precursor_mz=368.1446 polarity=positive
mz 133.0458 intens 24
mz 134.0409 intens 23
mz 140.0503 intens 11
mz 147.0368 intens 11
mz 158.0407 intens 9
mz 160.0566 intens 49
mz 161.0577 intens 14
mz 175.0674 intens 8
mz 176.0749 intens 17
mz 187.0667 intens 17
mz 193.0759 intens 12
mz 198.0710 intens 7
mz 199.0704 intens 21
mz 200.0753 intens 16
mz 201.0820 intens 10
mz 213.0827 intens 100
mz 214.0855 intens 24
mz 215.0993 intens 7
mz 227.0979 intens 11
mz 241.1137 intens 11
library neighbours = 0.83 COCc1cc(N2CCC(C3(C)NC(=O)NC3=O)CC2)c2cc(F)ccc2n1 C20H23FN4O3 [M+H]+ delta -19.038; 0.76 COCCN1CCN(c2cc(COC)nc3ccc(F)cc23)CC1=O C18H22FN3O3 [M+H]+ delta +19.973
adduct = [M+H]+
candidate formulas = C17H22FN3O3S (+2.0 ppm), C13H21F3N5O2P (-3.2 ppm), C11H21N5O9 (+9.3 ppm); 88 CHNOPSFCl formulas within 10 ppm
formula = C17H22FN3O3S
fragments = 241.1137 C15H14FN2+, 227.0979 C14H12FN2+, 213.0827 C13H10FN2+, 201.0820 C12H10FN2+, 193.0759 C13H9N2+, 187.0667 C11H8FN2+, 160.0566 C10H7FN+, 158.0407 C10H5FN+
smiles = COCc1cc(N2CCC(NS(C)(=O)=O)CC2)c2cc(F)ccc2n1
instrument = Bruker timsTOF Pro 2
collision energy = 60 eV
ccs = 186.4
